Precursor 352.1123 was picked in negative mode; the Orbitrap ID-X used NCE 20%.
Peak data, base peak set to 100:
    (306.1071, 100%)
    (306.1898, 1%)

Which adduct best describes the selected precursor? [M+HCOO]-. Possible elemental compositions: C12H16F3N3O3 (-0.9 ppm), C16H19FNO2P (+1.2 ppm), C13H20F2NO3P (-2.6 ppm), C12H19ClF5N (+4.8 ppm); 19 CHNOPSFCl formulas within 5 ppm. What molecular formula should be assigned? C12H16F3N3O3. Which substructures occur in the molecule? amide; alcohol; pyrazole; trifluoromethyl. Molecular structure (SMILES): Cc1c(C(=O)NC2(CCO)CCOC2)n[nH]c1C(F)(F)F.
